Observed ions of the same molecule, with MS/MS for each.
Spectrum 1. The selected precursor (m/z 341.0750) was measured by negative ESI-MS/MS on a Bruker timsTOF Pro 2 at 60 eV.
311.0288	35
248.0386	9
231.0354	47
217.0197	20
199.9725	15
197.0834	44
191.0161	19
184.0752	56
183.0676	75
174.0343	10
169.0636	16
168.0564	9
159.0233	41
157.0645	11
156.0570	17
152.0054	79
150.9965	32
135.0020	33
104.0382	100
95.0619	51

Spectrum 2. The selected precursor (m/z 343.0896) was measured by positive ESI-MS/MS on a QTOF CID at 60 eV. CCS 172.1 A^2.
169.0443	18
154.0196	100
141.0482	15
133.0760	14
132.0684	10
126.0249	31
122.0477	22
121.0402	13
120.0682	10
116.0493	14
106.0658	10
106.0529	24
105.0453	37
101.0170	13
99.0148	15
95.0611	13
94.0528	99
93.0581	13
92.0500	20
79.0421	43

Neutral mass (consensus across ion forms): 342.0823 from 341.0750 as [M-H]-; 342.0823 from 343.0896 as [M+H]+
Which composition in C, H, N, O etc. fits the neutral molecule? C13H18N4O3S2. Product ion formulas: from the [M-H]- precursor, 311.0288 C11H11N4O3S2-, 174.0343 C5H8N3O2S-, 159.0233 C5H7N2O2S-, 95.0619 C5H7N2-. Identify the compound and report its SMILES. c1cc(N=S(C)(C)=O)cc(NS(=O)(=O)c2cn(C)c(C)n2)c1.
